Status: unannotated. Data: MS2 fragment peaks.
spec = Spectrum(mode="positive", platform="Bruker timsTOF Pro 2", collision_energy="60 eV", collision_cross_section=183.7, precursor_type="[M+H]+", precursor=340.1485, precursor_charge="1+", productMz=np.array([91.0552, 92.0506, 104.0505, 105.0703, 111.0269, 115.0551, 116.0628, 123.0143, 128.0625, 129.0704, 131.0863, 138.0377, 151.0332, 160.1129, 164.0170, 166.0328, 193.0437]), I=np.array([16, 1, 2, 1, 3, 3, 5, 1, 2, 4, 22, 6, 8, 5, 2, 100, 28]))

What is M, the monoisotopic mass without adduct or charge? 339.1405. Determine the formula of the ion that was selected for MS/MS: C19H22N3OS+. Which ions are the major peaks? 193.0437 C9H9N2OS+, 131.0863 C10H11+, 91.0552 C7H7+. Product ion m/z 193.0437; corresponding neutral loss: C10H13N. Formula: C19H21N3OS. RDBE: 11. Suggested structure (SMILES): Cc1sc2nc(CN3CCc4ccccc4C3C)[nH]c(=O)c2c1C. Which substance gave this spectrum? 5,6-dimethyl-2-[(1-methyl-1,2,3,4-tetrahydroisoquinolin-2-yl)methyl]-3H,4H-thieno[2,3-d]pyrimidin-4-one.
